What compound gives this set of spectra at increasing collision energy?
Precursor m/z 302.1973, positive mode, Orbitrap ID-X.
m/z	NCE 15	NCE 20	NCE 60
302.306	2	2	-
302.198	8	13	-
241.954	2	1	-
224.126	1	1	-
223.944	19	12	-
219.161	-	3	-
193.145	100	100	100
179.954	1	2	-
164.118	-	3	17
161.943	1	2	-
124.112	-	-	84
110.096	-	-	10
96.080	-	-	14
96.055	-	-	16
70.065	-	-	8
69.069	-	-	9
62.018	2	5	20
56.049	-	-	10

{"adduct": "[M+H]+", "fragments": "193.145 C10H17N4+; 164.118 C9H14N3+; 124.112 C8H14N+; 110.096 C7H12N+; 96.080 C6H10N+; 96.055 C4H6N3+; 56.049 C3H6N+", "formula": "C16H23N5O", "smiles": "Cc1cc(OCC2CCN(CCn3nccn3)CC2)ccn1"}
